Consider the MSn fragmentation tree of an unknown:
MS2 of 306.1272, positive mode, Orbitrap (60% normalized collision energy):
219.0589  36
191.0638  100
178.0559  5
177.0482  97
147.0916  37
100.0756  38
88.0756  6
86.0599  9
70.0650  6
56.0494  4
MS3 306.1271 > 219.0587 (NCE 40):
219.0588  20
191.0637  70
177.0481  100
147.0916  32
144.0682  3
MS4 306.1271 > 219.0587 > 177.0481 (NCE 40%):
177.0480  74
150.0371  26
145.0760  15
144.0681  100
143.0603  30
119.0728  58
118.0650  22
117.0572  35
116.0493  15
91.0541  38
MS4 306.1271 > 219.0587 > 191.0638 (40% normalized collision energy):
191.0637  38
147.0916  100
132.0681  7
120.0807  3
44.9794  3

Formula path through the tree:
C15H20N3O2S+ -(C4H9NO)-> C11H11N2OS+ -(C2H2O)-> C9H9N2S+
C15H20N3O2S+ -(C4H9NO)-> C11H11N2OS+ -(CO)-> C10H11N2S+
ADDUCT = [M+H]+
FORMULA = C15H19N3O2S
SMILES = Cc1ccc2[nH]c(SCC(=O)N3CCOCC3)nc2c1C
